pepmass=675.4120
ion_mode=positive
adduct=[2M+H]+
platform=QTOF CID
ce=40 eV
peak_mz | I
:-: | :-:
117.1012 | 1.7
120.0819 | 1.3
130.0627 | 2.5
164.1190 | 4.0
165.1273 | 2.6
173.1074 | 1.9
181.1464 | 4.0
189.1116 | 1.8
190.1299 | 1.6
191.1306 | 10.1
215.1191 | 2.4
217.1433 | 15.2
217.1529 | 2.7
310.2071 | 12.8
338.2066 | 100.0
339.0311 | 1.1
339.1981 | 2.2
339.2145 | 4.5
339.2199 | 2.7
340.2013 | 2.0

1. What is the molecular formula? C18H23N7
2. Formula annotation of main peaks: 191.1306 C10H15N4+, 181.1464 C9H17N4+, 164.1190 C9H14N3+
3. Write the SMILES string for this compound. CC(C)c1nc2n(n1)CC(NCc1cn(-c3ccccc3)nn1)CC2
